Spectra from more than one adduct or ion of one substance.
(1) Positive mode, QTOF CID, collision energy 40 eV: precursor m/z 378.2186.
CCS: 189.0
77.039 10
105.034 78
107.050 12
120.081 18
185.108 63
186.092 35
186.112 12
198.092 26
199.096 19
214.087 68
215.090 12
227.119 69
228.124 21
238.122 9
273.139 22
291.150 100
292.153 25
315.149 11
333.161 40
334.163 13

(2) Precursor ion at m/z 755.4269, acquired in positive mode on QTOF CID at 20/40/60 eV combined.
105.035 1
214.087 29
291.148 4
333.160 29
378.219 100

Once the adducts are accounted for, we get 377.2113 from 378.2186 as [M+H]+; 377.2098 from 755.4269 as [2M+H]+.
1. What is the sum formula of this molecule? C23H27N3O2
2. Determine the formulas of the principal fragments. from the [2M+H]+ precursor, 378.219 C23H28N3O2+; 333.160 C21H21N2O2+; 291.148 C19H19N2O+; 214.087 C13H12NO2+
3. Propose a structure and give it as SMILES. Cc1cc(CN(C)C)cc(NC(=O)CCCc2ncc(-c3ccccc3)o2)c1
